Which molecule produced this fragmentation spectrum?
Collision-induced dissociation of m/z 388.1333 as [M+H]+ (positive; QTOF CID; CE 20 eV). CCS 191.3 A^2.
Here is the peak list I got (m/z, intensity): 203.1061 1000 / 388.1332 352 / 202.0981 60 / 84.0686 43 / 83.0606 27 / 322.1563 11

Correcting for [M+H]+, the parent compound comes out at 388.1333 - 1.0073 = 387.1260 Da.
125 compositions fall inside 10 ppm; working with C19H21N3O4S (+1.9 ppm; RDBE 11).
Major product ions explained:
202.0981 C11H12N3O+, loss of C8H10O3S
84.0686 C4H8N2+, loss of C15H14NO4S
Substructures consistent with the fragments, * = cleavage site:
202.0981 *Nc1c(C)n(C)n(-c2ccccc2)c1=O
Hence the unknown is N(c1c(C)n(C)n(-c2ccccc2)c1=O)S(=O)(=O)c1ccc(OC)c(C)c1, corresponding to C19H21N3O4S.
